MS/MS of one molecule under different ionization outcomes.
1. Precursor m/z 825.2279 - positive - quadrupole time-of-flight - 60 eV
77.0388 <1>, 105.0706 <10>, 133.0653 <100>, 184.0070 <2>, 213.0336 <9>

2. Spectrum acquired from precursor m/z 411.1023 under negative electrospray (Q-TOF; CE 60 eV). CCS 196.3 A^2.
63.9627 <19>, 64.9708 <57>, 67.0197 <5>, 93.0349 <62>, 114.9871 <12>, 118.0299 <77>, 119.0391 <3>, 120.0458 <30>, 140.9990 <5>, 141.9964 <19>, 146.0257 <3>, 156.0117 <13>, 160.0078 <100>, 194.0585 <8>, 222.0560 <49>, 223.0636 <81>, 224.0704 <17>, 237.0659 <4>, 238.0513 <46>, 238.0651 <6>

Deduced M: 412.1103 from 825.2279 as [2M+H]+; 412.1096 from 411.1023 as [M-H]-.
FORMULA	C21H20N2O5S
FRAGMENTS	from the [M-H]- precursor, 160.0078 C5H6NO3S-, 120.0458 C7H6NO-, 118.0299 C7H4NO-, 93.0349 C6H5O-, 64.9708 HO2S-
SMILES	C(NS(=O)(=O)c1cccc(C(=O)NC2CCOc3ccccc32)c1)c1ccco1
